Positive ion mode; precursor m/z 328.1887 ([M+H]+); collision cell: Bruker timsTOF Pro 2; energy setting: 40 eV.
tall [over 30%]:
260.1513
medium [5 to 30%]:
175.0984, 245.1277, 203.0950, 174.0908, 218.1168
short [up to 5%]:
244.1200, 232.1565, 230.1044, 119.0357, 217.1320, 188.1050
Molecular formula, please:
C16H21N7O
Can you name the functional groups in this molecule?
amide, pyrazole, pyrimidine
Which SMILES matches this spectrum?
N(C)(CCn1cccn1)C(=O)c1cc(C(C)(C)C)n2ncnc2n1
